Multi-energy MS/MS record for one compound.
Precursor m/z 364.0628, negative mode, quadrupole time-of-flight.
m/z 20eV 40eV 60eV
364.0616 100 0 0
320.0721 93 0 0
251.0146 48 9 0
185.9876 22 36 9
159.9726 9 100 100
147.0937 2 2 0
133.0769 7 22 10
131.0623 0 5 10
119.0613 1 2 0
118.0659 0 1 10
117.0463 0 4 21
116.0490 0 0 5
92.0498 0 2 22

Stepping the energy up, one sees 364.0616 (C17H16Cl2N3O2-) lose its lead to 159.9726 (C6H4Cl2N-).
Q: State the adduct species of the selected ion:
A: [M-H]-
Q: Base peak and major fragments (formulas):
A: 320.0721 C16H16Cl2N3-; 185.9876 C8H6Cl2N-; 159.9726 C6H4Cl2N-; 133.0769 C8H9N2-; 131.0623 C8H7N2-; 117.0463 C7H5N2-; 92.0498 C6H6N-
Q: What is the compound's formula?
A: C17H17Cl2N3O2
Q: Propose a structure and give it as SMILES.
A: O=C(O)c1cccnc1CN1CCN(c2ccc(Cl)c(Cl)c2)CC1
Q: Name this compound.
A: 2-{[4-(3,4-dichlorophenyl)piperazin-1-yl]methyl}pyridine-3-carboxylic acid
